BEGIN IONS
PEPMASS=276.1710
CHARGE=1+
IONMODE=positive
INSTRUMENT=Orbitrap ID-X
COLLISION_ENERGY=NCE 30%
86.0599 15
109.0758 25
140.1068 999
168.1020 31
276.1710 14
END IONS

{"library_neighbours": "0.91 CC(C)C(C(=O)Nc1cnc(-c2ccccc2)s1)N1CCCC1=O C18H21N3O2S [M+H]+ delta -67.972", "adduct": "[M+H]+", "candidate_formulas": "C8H21N9S (-1.2 ppm), C15H21N3O2 (+1.3 ppm), C12H22FN3O3 (-2.9 ppm), C10H22ClN7 (+4.4 ppm), C13H26NO3P (-4.7 ppm)", "formula": "C15H21N3O2", "fragments": "168.1020 C9H14NO2+; 140.1068 C8H14NO+", "smiles": "Cc1ccncc1NC(=O)C(C(C)C)N1CCCC1=O"}
